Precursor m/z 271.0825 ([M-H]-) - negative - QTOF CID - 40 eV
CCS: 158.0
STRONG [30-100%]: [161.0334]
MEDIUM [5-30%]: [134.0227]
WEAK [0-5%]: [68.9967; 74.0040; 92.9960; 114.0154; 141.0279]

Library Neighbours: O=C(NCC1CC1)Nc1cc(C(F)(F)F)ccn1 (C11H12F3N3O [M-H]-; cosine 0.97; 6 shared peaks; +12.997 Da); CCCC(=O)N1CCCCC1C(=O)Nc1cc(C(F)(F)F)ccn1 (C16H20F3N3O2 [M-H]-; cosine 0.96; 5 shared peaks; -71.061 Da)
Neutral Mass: 272.0885
Formula: C11H11F3N4O
Precursor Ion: C11H10F3N4O-
Fragments: 161.0334 C6H4F3N2-
Smiles: N#CCCCNC(=O)Nc1cc(C(F)(F)F)ccn1
